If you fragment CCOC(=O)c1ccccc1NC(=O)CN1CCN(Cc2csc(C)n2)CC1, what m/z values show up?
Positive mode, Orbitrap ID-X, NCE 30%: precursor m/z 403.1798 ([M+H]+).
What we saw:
Major: [98.083 [C5H10N2+], 210.106 [C10H16N3S+]]
Moderate: [403.181 [C20H27N4O3S+]]
Minor: [97.076 [C5H9N2+], 112.021 [C5H6NS+]]
